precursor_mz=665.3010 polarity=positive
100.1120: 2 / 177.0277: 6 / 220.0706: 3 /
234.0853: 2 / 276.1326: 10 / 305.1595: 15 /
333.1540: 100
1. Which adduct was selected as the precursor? [2M+H]+
2. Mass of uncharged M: 332.1460
3. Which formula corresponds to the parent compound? C14H19F3N4O2
4. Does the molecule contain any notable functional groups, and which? amide, lactam, piperazine, pyrazole, trifluoromethyl
5. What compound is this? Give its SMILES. CC(C)CN1CCN(C(=O)c2cc(C(F)(F)F)n(C)n2)CC1=O
6. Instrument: Bruker timsTOF Pro 2
7. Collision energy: 40 eV
8. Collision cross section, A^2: 244.5
